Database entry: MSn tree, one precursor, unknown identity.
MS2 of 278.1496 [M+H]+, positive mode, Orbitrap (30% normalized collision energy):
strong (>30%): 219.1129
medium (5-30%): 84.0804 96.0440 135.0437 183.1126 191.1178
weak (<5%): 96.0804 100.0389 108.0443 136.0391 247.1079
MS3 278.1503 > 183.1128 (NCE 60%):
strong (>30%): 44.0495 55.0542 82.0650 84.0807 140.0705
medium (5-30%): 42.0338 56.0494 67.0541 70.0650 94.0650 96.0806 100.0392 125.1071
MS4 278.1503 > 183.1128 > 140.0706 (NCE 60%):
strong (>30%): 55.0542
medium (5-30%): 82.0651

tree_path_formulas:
C14H20N3O3+ -(C5H5NO)-> C9H15N2O2+ -(C2H5N)-> C7H10NO2+
1. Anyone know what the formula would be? C14H19N3O3
2. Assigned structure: CNC(=O)C1CCCCN1C(=O)COc1cccnc1
